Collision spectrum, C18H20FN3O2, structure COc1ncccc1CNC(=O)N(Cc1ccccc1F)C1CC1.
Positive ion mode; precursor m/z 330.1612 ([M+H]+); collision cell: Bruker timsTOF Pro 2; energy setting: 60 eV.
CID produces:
- (83.030, 11%)
- (92.050, 17%)
- (94.065, 3%)
- (109.045, 100%)
